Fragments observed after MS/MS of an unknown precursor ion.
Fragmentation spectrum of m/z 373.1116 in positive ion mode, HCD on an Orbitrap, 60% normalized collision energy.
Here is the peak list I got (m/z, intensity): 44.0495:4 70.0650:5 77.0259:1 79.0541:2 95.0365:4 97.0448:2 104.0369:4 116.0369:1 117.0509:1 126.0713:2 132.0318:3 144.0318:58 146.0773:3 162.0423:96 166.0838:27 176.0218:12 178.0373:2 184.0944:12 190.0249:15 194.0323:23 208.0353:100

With [M+H]+ as the ion type, we get M = 373.1116 - 1.0073 = 372.1043.
Accurate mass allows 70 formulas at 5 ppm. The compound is C15H15F3N4O4 (-0.6 ppm, 9 rings plus double bonds).
How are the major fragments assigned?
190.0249 C8H4N3O3+, loss of C7H12F3NO
184.0944 C7H13F3NO+, loss of C8H3N3O3
166.0838 C7H11F3N+, loss of C8H5N3O4
144.0318 C8H4N2O+, loss of C7H12F3N2O3
70.0650 C4H8N+, loss of C11H8F3N3O4
Verdict: O=C(c1n[nH]c2ccc([N+](=O)[O-])cc12)N1CCC(C(F)(F)F)C(CO)C1 (formula C15H15F3N4O4).
A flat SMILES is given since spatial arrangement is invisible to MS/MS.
